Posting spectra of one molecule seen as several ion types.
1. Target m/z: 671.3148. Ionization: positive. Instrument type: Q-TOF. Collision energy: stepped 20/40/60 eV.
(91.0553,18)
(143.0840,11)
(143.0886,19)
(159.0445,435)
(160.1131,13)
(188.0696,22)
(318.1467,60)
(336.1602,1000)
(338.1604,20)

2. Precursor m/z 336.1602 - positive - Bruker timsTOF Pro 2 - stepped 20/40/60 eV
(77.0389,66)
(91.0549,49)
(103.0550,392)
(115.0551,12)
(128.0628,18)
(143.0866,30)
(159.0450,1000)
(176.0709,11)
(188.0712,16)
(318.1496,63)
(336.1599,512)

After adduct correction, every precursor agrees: 335.1538 from 671.3148 as [2M+H]+; 335.1529 from 336.1602 as [M+H]+.
- What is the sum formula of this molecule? C21H21NO3
- Annotate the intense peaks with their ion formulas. from the [2M+H]+ precursor, 336.1602 C21H22NO3+; 318.1467 C21H20NO2+; 159.0445 C10H7O2+
- Structural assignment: Cc1cccc2cc(C(=O)N3CCC(CO)(c4ccccc4)C3)oc12
